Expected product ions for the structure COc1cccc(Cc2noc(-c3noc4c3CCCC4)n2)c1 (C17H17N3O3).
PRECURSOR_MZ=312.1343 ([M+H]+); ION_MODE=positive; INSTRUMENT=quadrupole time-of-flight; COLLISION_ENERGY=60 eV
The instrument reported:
- Strong [above 30% of base peak]: 91.0423 [C6H5N+],91.0550 [C7H7+],118.0539,132.0452,146.0494 [C8H6N2O+],147.0692,158.0487 [C9H6N2O+],174.0434 [C9H6N2O2+]
- Medium [5-30%]: 77.0392 [C6H5+],78.0471 [C6H6+],103.0424 [C7H5N+],104.0503 [C7H6N+],121.0643 [C8H9O+],129.0456 [C8H5N2+],130.0534 [C8H6N2+],145.0405 [C8H5N2O+]
Ion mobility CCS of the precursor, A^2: 175.4
